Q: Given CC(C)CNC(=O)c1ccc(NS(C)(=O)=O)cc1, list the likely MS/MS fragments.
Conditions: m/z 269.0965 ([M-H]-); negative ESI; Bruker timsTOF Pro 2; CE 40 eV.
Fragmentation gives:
dominant, over 30% at m/z 92.050 190.110 191.119.
intermediate, 5 to 30% at m/z 189.104.
minor, up to 5% at m/z 76.969 90.034 132.033 147.056 169.021 269.093.
